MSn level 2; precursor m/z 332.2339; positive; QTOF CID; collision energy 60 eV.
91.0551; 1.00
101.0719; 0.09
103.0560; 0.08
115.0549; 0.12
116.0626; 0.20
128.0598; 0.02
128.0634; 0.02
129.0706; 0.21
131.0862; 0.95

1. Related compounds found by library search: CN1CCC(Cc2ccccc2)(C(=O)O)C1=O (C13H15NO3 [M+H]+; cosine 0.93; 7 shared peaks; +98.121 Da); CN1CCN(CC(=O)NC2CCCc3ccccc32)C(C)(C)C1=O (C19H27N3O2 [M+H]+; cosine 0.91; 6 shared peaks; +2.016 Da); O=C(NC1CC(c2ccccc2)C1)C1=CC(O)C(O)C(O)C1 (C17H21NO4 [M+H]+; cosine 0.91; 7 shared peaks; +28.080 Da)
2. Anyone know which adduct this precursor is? [M+H]+
3. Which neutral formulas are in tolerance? C12H29N9S (-0.1 ppm), C19H29N3O2 (+2.0 ppm), C9H27F2N9O2 (+3.2 ppm), C14H30ClN7 (+4.5 ppm), C14H27F2N7 (-9.0 ppm); 13 CHNOPSFCl formulas within 10 ppm
4. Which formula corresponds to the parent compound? C19H29N3O2
5. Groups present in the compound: amide; tertiary amine; benzene ring
6. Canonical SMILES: CN(CC(=O)NC1CCCc2ccccc21)CC(=O)NC(C)(C)C
